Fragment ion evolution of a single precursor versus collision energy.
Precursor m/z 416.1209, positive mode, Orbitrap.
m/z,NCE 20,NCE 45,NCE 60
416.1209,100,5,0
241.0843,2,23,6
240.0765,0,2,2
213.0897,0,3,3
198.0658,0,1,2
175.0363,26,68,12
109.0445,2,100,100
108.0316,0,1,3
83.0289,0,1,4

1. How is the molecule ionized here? [M+H]+
2. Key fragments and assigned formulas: 175.0363 C8H6F3O+
3. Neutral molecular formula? C21H16F3N3O3
4. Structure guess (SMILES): c1(-c2cccc(OC)c2)cc2c(=O)n(Cc3ccccc3OC(F)(F)F)ccn2n1
